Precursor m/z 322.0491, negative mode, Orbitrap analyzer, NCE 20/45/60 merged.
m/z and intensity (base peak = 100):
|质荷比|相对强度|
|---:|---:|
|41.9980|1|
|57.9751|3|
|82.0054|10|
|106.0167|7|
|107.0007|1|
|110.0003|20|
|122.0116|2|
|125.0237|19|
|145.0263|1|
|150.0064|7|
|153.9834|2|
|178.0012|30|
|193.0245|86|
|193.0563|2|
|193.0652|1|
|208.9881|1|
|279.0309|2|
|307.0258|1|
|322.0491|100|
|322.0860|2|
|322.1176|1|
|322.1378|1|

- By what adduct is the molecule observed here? [M-H]-
- Anyone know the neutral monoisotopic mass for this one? 323.0576
- Precursor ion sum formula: C13H12N3O5S-
- Peak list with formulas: 125.0237 C6H5O3-
- Composition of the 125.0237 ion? C6H5O3-
- If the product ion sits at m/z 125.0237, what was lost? C7H7N3O2S
- Elemental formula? C13H13N3O5S
- Unsaturation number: 9
- What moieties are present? amide; methoxy
- Deduced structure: c1(C(=O)Nc2nnc(C3CCCO3)s2)cc(=O)c(OC)co1
- Title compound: 5-methoxy-4-oxo-N-(5-tetrahydro-2-furanyl-1,3,4-thiadiazol-2-yl)-4H-pyran-2-carboxamide
